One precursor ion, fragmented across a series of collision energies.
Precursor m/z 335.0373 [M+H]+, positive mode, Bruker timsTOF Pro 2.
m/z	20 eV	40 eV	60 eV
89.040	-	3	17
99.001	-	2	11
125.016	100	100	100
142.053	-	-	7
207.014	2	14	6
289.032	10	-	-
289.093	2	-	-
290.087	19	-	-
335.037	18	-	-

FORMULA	C14H11ClN4O2S
SMILES	O=C(Cc1csc(-c2nnc[nH]2)n1)OCc1ccc(Cl)cc1
NAME	(4-chlorophenyl)methyl 2-[2-(4H-1,2,4-triazol-3-yl)-1,3-thiazol-4-yl]acetate
